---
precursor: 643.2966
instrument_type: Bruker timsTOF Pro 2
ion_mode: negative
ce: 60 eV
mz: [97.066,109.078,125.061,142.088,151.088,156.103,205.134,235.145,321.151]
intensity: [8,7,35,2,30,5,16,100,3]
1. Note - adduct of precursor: [2M-H]-
2. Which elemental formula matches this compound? C16H22N2O5
3. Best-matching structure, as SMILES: O=C(O)c1cc(C2CCN(C(=O)CC3CCCCO3)CC2)no1
4. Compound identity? 3-{1-[2-(oxan-2-yl)acetyl]piperidin-4-yl}-1,2-oxazole-5-carboxylic acid
